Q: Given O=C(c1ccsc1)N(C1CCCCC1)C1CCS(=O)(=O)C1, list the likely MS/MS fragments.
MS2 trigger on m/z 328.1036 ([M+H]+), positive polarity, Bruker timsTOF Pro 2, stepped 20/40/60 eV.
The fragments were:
High (over 30%): 110.991 [C5H3OS+]. Mid (5 to 30%): 82.996 [C4H3S+] 246.026 [C9H12NO3S2+]. Low (up to 5%): 152.017 [C7H6NOS+] 328.105 [C15H22NO3S2+].
